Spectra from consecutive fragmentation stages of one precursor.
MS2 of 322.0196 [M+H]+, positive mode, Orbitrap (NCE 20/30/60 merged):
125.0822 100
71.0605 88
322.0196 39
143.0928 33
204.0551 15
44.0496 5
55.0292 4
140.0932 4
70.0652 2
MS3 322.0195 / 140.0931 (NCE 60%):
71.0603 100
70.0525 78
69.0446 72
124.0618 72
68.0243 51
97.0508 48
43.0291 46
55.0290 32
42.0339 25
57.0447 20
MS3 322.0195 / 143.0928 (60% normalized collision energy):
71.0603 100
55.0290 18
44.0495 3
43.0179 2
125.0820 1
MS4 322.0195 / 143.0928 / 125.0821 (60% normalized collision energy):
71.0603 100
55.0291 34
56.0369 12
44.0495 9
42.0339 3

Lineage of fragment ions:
C9H13ClN5O2S2+, minus C4H3ClO2S2 gives C5H10N5+
{"formula": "C9H12ClN5O2S2", "smiles": "CN(C)c1n[nH]c(CNS(=O)(=O)c2sccc2Cl)n1"}
